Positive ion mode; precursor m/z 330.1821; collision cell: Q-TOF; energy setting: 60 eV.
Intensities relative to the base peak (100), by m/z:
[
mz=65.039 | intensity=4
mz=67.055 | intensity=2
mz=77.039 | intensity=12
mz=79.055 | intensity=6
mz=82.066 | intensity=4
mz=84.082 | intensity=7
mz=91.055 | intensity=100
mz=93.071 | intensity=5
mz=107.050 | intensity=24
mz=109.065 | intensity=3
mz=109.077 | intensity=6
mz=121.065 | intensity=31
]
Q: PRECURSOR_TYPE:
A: [M+H]+
Q: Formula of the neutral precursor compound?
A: C18H23N3O3
Q: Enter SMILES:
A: CCC(Oc1ccccc1C)C(=O)NC1(c2ncon2)CCCC1
